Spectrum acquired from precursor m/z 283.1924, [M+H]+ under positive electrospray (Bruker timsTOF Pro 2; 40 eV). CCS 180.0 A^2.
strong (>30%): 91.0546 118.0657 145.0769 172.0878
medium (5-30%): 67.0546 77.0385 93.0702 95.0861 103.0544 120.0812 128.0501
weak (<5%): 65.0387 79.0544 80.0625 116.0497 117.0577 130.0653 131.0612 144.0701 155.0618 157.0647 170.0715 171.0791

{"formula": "C17H22N4", "fragments": "172.0878 C10H10N3+, 118.0657 C8H8N+, 91.0546 C7H7+", "diagnostic_ions": "91.0546 = benzyl/tropylium; 77.0385 = phenyl", "groups": "secondary amine, benzene ring", "smiles": "c1ncn(Cc2ccc(CNC3CC4(CCC4)C3)cc2)n1"}
